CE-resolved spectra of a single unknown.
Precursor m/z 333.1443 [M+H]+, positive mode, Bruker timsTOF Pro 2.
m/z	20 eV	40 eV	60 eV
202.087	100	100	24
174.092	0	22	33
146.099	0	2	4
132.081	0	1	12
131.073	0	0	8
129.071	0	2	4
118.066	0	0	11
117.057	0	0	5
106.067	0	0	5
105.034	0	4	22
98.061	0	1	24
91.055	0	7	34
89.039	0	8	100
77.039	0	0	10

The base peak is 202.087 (C12H12NO2+) when the collision energy is low and 89.039 (C7H5+) when it is high.
Q: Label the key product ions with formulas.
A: 202.087 C12H12NO2+; 174.092 C11H12NO+; 132.081 C9H10N+; 118.066 C8H8N+; 105.034 C7H5O+; 98.061 C5H8NO+; 91.055 C7H7+; 89.039 C7H5+
Q: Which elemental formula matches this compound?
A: C17H20N2O5
Q: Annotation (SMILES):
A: O=C(O)C1COCCN1C(=O)c1ccc(CN2CCCC2=O)cc1
